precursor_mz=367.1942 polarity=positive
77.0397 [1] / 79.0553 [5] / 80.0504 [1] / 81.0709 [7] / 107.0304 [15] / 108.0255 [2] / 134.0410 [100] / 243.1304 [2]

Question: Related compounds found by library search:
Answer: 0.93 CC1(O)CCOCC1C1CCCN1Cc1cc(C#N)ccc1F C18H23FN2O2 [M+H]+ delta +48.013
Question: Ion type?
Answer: [M+H]+
Question: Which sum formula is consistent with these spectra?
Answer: C21H23FN4O
Question: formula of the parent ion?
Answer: C21H24FN4O+
Question: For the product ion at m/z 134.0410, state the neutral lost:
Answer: C13H19N3O
Question: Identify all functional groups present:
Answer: tertiary amine; nitrile; benzene ring; pyrrolidine; aryl fluoride
Question: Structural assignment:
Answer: N#Cc1ccc(F)c(CN2CC3CCCC3(c3nc(CC4CC4)no3)C2)c1
Question: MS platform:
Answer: Bruker timsTOF Pro 2
Question: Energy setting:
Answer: 60 eV
Question: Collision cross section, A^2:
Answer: 189.3
